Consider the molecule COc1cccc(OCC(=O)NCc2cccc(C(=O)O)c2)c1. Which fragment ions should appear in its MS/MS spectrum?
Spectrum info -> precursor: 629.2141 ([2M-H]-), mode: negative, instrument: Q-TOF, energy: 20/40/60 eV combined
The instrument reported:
mz,intensity,formula
123.045,7,C7H7O2-
212.108,16,C14H14NO-
256.099,4,C15H14NO3-
314.105,100,C17H16NO5-
Collision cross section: 239.9
